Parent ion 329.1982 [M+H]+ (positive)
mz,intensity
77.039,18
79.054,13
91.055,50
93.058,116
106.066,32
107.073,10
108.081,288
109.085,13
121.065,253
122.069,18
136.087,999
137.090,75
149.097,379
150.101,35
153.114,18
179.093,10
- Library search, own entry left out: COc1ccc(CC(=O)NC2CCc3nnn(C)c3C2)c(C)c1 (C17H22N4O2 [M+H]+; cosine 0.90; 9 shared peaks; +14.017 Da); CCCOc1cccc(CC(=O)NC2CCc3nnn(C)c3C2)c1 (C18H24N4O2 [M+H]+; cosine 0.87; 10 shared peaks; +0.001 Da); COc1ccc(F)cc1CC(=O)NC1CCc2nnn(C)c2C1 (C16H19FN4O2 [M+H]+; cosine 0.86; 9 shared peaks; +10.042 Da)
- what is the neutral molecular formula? C18H24N4O2
- Ion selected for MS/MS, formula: C18H25N4O2+
- Major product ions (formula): 149.097 C10H13O+; 136.087 C7H10N3+; 121.065 C8H9O+; 108.081 C7H10N+; 93.058 C6H7N+
- Report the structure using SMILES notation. COc1ccccc1C(C)(C)C(=O)NC1CCc2nnn(C)c2C1
- Identity: 2-(2-methoxyphenyl)-2-methyl-N-(1-methyl-4,5,6,7-tetrahydro-1H-1,2,3-benzotriazol-6-yl)propanamide
- MS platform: Bruker timsTOF Pro 2
- Which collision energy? 40 eV
